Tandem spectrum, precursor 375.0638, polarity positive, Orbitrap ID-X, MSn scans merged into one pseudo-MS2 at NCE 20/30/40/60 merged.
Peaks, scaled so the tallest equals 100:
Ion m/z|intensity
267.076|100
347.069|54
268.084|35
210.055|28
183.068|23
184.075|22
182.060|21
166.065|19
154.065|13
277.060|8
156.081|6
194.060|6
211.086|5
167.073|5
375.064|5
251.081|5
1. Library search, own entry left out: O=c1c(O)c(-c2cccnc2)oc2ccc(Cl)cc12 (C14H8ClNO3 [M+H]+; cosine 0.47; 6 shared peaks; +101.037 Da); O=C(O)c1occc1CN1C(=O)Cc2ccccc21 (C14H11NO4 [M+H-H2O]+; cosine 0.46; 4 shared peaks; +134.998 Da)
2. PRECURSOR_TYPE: [M+H]+
3. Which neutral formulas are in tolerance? C17H14N2O6S (-2.0 ppm), C12H13Cl2FN8O (-2.2 ppm), C12H8FN10O2P (+3.2 ppm), C12H17F3N2O4S2 (-4.4 ppm); 90 CHNOPSFCl formulas within 5 ppm
4. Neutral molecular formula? C17H14N2O6S
5. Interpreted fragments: 347.069 C16H15N2O5S+; 277.060 C16H9N2O3+; 268.084 C15H12N2O3+; 267.076 C15H11N2O3+; 251.081 C15H11N2O2+
6. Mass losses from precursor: CO (carbon monoxide) to 347.069
7. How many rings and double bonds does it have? 12
8. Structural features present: aniline nitrogen; sulfonamide; benzene ring
9. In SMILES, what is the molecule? c12cc(NS(C)(=O)=O)c(Oc3ccccc3)cc1c(=O)c(NC=O)co2
10. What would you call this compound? Iguratimod
